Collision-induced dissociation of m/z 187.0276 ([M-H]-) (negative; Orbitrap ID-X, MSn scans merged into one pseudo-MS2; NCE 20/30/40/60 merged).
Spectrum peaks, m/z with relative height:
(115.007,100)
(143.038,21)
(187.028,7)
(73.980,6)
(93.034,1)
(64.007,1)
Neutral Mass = 188.0353
Formula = C7H9ClN2O2
Precursor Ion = C7H8ClN2O2-
Fragments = 143.038 C6H8ClN2-, 115.007 C4H4ClN2-
Smiles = Cc1c(Cl)cnn1C(C)C(=O)O
